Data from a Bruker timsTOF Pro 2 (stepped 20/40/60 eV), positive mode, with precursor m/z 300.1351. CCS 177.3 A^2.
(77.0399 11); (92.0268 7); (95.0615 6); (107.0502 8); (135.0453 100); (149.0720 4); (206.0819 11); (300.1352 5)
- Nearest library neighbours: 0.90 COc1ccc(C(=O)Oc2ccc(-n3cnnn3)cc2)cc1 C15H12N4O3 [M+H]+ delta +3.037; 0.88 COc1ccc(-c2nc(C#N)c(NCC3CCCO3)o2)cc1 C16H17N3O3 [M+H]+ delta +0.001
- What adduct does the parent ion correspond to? [M+H]+
- Formula: C16H17N3O3
- Structure, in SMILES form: COc1ccc(C(=O)NCCC(=O)Nc2cccnc2)cc1
